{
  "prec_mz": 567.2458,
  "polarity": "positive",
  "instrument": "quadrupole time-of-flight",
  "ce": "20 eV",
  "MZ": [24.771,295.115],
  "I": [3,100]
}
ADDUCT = [2M+Na]+
FORMULA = C14H16N4O2
PRECURSOR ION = C28H32N8NaO4+
